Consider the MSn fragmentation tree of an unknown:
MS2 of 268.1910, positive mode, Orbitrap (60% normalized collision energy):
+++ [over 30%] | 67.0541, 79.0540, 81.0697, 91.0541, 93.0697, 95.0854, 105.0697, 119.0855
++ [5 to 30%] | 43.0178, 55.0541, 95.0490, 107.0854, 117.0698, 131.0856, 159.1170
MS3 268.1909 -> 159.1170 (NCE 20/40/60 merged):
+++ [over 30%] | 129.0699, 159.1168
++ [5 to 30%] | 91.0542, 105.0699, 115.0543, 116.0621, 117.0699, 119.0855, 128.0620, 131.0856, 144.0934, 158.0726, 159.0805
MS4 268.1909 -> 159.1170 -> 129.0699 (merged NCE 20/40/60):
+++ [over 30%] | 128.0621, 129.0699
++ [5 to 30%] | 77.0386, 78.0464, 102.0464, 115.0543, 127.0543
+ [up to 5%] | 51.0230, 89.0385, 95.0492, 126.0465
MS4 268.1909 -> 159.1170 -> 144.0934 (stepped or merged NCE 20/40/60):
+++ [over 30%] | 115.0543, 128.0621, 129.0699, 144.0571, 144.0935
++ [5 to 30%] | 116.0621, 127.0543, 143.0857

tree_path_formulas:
C15H26NO3+ -(C3H11NO3)-> C12H15+ -(C2H6)-> C10H9+
C15H26NO3+ -(C3H11NO3)-> C12H15+ -(CH3)-> C11H12+
Ion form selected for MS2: [M+NH4]+. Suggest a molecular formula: C15H22O3. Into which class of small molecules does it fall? Terpene lactones. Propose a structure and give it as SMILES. C=CC(C)(O)CCC=C(C)C1CC=C(C)C(=O)O1.
